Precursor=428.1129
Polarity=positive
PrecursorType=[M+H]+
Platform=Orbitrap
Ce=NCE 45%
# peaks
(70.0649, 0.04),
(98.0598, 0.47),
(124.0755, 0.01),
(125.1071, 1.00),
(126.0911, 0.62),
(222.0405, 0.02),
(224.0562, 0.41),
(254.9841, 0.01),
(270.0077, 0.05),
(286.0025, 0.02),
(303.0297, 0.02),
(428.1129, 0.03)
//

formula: C18H25N3O3S3
diagnostic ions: 70.0649 = pyrrolinium (proline/pyrrolidine immonium)
smiles: CC(C)(C)c1csc(-c2csc(S(=O)(=O)NCCCN3CCCC3=O)c2)n1
